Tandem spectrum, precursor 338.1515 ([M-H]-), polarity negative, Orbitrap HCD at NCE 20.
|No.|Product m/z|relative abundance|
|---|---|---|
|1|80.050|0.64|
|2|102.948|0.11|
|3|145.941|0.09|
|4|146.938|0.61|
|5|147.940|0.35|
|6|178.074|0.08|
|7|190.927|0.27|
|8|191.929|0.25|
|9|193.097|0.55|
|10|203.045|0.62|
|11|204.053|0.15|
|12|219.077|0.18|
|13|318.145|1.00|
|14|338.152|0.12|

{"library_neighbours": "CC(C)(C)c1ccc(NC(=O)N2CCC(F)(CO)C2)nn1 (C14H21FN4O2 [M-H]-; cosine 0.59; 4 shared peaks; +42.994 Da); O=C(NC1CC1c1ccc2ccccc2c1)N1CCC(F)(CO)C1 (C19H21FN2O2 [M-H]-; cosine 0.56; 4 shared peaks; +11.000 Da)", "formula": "C16H22FN3O4", "smiles": "COc1cc(C(=O)N(C)C)ccc1NC(=O)N1CCC(F)(CO)C1"}
